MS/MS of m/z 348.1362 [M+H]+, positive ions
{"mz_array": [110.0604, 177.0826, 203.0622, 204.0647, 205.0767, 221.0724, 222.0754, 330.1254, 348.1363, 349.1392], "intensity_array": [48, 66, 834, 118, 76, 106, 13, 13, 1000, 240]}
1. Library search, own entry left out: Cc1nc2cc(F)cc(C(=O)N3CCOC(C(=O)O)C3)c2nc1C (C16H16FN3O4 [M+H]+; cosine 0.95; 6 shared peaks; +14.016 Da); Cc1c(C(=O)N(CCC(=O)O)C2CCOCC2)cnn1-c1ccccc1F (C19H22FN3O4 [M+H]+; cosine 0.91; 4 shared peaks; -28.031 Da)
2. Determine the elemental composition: C17H18FN3O4
3. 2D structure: OC(=O)CC1CN(C(=O)c2cc(F)cc3nc(C)c(C)nc23)CCO1
4. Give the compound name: 2-[4-(7-fluoro-2,3-dimethylquinoxaline-5-carbonyl)morpholin-2-yl]acetic acid
5. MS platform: Bruker timsTOF Pro 2
6. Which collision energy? 20 eV
7. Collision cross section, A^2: 176.2
